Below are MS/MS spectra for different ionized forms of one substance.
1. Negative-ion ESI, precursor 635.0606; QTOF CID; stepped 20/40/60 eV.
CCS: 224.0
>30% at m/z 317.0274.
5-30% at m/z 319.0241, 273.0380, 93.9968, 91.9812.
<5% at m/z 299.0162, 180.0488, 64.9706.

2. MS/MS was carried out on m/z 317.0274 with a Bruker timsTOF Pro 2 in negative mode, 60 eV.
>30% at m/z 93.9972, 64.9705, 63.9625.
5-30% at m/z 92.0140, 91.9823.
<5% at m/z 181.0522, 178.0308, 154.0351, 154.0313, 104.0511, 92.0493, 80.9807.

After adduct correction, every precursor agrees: 318.0339 from 635.0606 as [2M-H]-, 318.0347 from 317.0274 as [M-H]-.
1. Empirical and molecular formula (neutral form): C11H14N2O5S2
2. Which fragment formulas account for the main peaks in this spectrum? from the [2M-H]- precursor, 317.0274 C11H13N2O5S2-, 180.0488 C9H10NOS-, 93.9968 CH4NO2S-, 91.9812 CH2NO2S-
3. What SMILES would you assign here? CNS(=O)(=O)c1csc(C(=O)N2CCCC2C(=O)O)c1
